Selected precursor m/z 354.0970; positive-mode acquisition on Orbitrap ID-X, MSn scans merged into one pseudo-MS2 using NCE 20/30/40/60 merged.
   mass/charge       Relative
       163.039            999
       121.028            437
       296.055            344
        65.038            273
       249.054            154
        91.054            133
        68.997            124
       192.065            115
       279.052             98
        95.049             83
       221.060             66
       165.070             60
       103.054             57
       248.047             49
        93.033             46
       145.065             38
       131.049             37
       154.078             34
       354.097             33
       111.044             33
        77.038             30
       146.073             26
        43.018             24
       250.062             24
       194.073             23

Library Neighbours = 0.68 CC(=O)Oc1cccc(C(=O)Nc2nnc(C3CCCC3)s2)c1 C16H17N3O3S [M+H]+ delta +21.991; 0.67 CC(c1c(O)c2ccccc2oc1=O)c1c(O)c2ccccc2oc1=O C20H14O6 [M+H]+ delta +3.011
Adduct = [M+H]+
Neutral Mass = 353.0899
Candidate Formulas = C11H16F5NO6 (-0.2 ppm), C19H15NO6 (-0.6 ppm), C10H23ClF2N3O2PS (-2.3 ppm), C12H21ClN3O5P (-2.9 ppm), C10H20ClF3N3O3P (+4.1 ppm); 48 CHNOPSFCl formulas within 5 ppm
Formula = C19H15NO6
Fragments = 296.055 C16H10NO5+; 279.052 C16H9NO4+; 249.054 C16H9O3+; 221.060 C15H9O2+; 192.065 C10H10NO3+; 163.039 C9H7O3+; 121.028 C7H5O2+; 91.054 C7H7+
Class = Hydroxycoumarins
Smiles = CC(=O)CC(c1ccc([N+](=O)[O-])cc1)c1c(O)c2ccccc2oc1=O
Name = Acenocoumarol
